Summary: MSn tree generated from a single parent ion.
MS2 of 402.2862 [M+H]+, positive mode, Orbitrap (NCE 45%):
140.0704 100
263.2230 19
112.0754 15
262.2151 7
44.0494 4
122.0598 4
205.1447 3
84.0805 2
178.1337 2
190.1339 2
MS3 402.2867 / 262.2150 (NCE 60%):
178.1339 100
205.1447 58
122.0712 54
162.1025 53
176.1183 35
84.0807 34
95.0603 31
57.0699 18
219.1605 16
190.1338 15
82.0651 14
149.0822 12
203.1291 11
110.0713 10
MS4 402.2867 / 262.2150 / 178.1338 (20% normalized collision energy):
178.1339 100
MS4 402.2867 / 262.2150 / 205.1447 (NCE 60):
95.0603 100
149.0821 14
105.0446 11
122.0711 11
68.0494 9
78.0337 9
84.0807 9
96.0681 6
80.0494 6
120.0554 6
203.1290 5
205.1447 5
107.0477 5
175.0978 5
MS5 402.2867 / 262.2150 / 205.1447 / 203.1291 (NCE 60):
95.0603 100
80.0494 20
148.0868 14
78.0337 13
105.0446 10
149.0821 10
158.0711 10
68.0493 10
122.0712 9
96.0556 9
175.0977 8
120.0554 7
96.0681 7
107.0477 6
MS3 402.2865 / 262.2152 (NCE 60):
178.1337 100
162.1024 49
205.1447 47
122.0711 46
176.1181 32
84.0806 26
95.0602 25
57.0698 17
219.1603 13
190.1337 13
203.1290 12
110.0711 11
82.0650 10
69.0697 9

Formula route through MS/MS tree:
C22H36N5O2+, minus C7H10NO2 gives C15H26N4+, minus C5H10N gives C10H16N3+
C22H36N5O2+, minus C7H10NO2 gives C15H26N4+, minus C4H9 gives C11H17N4+, minus H2 gives C11H15N4+
Candidate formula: C22H35N5O2
Candidate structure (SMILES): Cc1cc(CN(CC(C)C)C(=O)C2CCN(C)C(=O)C2)nc(N2CCCCC2)n1
